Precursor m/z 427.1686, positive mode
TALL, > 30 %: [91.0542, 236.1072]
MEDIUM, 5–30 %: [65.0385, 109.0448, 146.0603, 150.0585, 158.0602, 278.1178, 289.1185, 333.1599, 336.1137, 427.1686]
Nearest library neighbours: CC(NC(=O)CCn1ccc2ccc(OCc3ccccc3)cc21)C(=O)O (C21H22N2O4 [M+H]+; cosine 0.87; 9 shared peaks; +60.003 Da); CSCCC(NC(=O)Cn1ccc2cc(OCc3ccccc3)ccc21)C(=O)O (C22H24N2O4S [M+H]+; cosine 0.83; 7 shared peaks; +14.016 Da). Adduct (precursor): [M+H]+. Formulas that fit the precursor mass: C23H26N2O4S (0.0 ppm), C11H26F4N8OS2 (+1.4 ppm), C18H26F4N2O3S (+3.0 ppm), C25H27ClO4 (+3.6 ppm); 98 CHNOPSFCl formulas within 5 ppm. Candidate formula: C23H26N2O4S. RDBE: 12. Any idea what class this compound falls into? Carboxylic acids and derivatives / Amino acids, peptides, and analogues. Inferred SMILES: CSCCC(NC(=O)CCn1ccc2ccc(OCc3ccccc3)cc21)C(=O)O. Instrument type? Orbitrap ID-X, MSn scans merged into one pseudo-MS2. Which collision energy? merged NCE 20/30/40/60.
